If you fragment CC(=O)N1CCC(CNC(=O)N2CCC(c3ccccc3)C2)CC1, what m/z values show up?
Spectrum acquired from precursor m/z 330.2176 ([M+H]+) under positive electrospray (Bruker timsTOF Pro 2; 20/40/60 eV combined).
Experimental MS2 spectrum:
91.0544 58 C7H7+
116.0621 11 C9H8+
131.0858 100 C10H11+
141.1025 16 C7H13N2O+
148.1124 43 C10H14N+
174.0919 31 C11H12NO+
183.1132 38 C9H15N2O2+
330.2182 47 C19H28N3O2+
